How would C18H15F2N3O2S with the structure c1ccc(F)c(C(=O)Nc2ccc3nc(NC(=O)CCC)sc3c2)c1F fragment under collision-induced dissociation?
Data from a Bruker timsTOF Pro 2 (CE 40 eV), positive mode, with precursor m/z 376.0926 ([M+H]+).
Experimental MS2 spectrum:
141.0154 <11>
164.0285 <4>
165.0352 <2>
167.0283 <7>
306.0514 <100>
308.0492 <6>
CCS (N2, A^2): 193.8
